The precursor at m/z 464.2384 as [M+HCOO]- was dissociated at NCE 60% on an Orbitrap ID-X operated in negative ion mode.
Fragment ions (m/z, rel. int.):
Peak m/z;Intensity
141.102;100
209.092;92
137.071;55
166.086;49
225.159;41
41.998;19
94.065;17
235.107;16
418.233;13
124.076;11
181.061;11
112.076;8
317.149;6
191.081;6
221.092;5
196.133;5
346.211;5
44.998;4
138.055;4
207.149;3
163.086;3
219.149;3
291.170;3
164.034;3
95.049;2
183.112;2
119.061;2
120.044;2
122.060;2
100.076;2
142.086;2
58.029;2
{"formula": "C22H33N3O5", "smiles": "CCOC(=O)c1c(C)[nH]c(C(=O)N2CCC(CC(=O)NCC3CCCO3)CC2)c1C"}
